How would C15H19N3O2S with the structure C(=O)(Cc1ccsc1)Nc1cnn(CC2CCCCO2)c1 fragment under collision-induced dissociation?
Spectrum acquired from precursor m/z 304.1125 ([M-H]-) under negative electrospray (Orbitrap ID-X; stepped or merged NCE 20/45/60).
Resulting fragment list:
- 304.1123 | 100 [C15H18N3O2S-]
- 108.0200 | 14 [C4H2N3O-]
- 122.9905 | 10 [C6H3OS-]
- 206.0281 | 6
